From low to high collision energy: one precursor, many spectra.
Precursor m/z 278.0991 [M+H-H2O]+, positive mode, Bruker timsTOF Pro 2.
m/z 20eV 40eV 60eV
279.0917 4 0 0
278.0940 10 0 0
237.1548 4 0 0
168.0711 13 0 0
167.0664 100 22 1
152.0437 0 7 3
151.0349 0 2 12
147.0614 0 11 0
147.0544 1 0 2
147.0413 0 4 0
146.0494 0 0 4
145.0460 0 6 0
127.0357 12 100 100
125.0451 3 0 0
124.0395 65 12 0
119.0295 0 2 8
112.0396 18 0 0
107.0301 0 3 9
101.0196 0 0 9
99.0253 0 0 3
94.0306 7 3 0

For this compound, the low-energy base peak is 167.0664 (C10H9F2+) and the high-energy base peak is 127.0357 (C7H5F2+).
Q: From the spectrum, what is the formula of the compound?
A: C15H15F2NO3
Q: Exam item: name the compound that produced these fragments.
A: 2-{[cyclopropyl(2,5-difluorophenyl)methyl]carbamoyl}cyclopropane-1-carboxylic acid
Q: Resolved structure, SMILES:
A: O=C(O)C1CC1C(=O)NC(c1cc(F)ccc1F)C1CC1
